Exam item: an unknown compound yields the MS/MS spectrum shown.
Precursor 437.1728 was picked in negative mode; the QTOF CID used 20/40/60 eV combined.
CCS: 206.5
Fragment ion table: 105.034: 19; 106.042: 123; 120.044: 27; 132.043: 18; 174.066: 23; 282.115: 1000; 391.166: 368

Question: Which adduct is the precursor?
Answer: [M+HCOO]-
Question: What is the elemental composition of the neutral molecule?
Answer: C23H24N2O4
Question: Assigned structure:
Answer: Cc1noc(C)c1COc1ccc(CC(=O)NC2CCOc3ccccc32)cc1
